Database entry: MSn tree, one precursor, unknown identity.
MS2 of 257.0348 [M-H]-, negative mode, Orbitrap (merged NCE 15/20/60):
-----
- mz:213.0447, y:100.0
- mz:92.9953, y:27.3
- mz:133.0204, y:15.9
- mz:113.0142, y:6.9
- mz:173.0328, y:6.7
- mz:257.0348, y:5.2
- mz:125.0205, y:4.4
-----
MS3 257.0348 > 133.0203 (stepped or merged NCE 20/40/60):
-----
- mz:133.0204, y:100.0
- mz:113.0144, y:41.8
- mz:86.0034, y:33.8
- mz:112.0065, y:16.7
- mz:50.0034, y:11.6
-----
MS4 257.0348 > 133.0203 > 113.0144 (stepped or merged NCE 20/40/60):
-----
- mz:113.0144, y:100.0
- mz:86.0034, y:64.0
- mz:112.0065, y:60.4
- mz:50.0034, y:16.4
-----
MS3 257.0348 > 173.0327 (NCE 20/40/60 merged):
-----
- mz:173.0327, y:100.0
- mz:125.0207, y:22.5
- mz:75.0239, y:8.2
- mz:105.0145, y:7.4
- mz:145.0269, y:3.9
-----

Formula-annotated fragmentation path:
C8H6F5N2O2- -(CH4F4O2)-> C7H2FN2- -(FH)-> C7HN2-
C8H6F5N2O2- -(CH2F2O2)-> C7H4F3N2-
Q: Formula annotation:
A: C8H7F5N2O2
Q: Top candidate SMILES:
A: CCn1nc(C(F)(F)F)c(C(=O)O)c1C(F)F
Q: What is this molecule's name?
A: 5-(difluoromethyl)-1-ethyl-3-(trifluoromethyl)-1H-pyrazole-4-carboxylic acid
